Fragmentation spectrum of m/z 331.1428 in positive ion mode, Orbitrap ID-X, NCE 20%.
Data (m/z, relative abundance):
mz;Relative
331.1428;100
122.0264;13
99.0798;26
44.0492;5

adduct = [M+H]+
candidate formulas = C14H15FN8O (+0.7 ppm), C13H22N4O4S (-2.0 ppm), C12H26O8S (+2.1 ppm), C11H16F2N8O2 (-2.7 ppm), C13H19FN4O5 (+4.8 ppm); 29 CHNOPSFCl formulas within 5 ppm
formula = C13H22N4O4S
smiles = C(C(=O)Nc1cnn(CC2CCOCC2)c1)N(C)S(C)(=O)=O
